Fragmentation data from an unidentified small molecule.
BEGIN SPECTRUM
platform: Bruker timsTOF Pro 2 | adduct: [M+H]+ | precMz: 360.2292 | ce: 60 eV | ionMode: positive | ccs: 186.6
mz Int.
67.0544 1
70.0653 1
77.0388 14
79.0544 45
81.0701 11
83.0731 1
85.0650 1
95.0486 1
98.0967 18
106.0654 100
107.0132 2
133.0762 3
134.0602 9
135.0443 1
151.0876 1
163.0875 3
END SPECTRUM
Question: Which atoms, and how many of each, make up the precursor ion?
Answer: C20H30N3O3+
Question: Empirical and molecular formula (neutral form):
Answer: C20H29N3O3
Question: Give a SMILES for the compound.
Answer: c1(C(=O)N2CCC(NC(=O)C3CC3C(C)O)C2(C)C)cccc(CC)n1
Question: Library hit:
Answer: N-[1-(6-ethylpyridine-2-carbonyl)-2,2-dimethylpyrrolidin-3-yl]-2-(1-hydroxyethyl)cyclopropane-1-carboxamide
